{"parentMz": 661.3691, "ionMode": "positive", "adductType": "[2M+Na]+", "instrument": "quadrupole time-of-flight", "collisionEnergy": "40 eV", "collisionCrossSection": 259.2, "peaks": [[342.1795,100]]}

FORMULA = C17H25N3O3
